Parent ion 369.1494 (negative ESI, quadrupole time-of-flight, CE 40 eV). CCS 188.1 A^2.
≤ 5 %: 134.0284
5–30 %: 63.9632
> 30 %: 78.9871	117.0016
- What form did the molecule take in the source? [M+HCOO]-
- So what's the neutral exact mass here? 324.1508
- Formulas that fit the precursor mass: C16H24N2O3S (+1.3 ppm), C14H26FO5P (+3.1 ppm), C19H20F4 (+3.3 ppm), C18H25ClO3 (+6.1 ppm); 40 CHNOPSFCl formulas within 10 ppm
- Formula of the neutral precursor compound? C16H24N2O3S
- Which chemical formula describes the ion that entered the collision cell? C17H25N2O5S-
- Write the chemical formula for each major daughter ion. 134.0284 C4H8NO2S-; 117.0016 C4H5O2S-; 78.9871 CH3O2S-; 63.9632 O2S-
- What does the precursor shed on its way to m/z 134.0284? C13H17NO3
- functional_groups: sulfone; urea; benzene ring
- Translate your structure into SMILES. Cc1cc(C)cc(CC(C)NC(=O)NC2CCS(=O)(=O)C2)c1
